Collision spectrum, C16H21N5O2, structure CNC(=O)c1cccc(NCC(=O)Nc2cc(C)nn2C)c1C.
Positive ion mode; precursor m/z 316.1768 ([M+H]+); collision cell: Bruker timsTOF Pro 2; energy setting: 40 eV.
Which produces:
strong (>30%): 112.088 [C5H10N3+] 120.082 [C8H10N+] 177.103 [C10H13N2O+]
medium (5-30%): 97.064 118.066 [C8H8N+] 124.088 [C6H10N3+] 134.061 [C8H8NO+] 146.061 [C9H8NO+] 148.076 [C9H10NO+]
weak (<5%): 91.055 [C7H7+] 95.061 [C5H7N2+] 111.080 138.067 [C6H8N3O+] 162.079 200.119 285.135 [C15H17N4O2+]
